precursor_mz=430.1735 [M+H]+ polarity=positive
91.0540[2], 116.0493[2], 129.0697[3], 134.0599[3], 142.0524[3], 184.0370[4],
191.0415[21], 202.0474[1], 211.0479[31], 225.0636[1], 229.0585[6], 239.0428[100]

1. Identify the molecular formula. C23H22F3N3O2
2. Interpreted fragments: 239.0428 C11H6F3N2O+, 211.0479 C10H6F3N2+, 191.0415 C10H5F2N2+, 134.0599 C8H8NO+, 129.0697 C10H9+
3. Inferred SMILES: O=C(c1ccc(-n2ccc(C(F)(F)F)n2)cc1)N1CCC(C(O)c2ccccc2)CC1
4. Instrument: Orbitrap ID-X
5. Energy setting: NCE 60%
